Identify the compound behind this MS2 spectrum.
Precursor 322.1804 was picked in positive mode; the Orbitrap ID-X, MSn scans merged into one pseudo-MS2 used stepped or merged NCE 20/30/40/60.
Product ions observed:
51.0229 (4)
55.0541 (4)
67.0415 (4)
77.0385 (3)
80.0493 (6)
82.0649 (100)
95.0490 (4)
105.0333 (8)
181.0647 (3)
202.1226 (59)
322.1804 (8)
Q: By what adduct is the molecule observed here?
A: [M+H]+
Q: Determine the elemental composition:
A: C21H23NO2
Q: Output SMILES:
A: O=C(CC1CCCC(CC(=O)c2ccccc2)N1)c1ccccc1
Q: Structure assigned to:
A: 2-(6-phenacylpiperidin-2-yl)-1-phenylethanone
Q: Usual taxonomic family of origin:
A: Campanulaceae
